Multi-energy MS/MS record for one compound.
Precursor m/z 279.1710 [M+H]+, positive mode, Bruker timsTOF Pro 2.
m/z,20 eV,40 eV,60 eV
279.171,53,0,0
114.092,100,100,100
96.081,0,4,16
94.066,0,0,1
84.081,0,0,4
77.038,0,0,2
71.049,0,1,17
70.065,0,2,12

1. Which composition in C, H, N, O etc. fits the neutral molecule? C15H22N2O3
2. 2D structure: COc1ccccc1NC(=O)CCN1CCC(O)CC1
